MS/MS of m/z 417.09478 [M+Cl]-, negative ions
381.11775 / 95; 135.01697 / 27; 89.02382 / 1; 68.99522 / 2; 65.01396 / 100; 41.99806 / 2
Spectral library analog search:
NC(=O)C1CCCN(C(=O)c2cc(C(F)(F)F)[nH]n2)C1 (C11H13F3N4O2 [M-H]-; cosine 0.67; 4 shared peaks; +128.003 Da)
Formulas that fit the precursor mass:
C17H17F3N4O3 (+0.3 ppm), C13H19N8O4P (-3.4 ppm), C12H26ClF3N4S2 (+3.7 ppm), C14H24ClF5N2S (-4.0 ppm), C13H26Cl2F2N2O4 (+4.2 ppm); 72 CHNOPSFCl formulas within 5 ppm
Assigned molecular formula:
C17H17F3N4O3
What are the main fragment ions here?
381.11775 C17H16F3N4O3-, 135.01697 C4H2F3N2-, 65.01396 C3HN2-
Resolved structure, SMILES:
C1COCCN1C(=O)c1cccc(NC(=O)c2cc(C(F)(F)F)[nH]n2)c1C
Instrument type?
Orbitrap ID-X
Which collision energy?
merged NCE 15/20/60
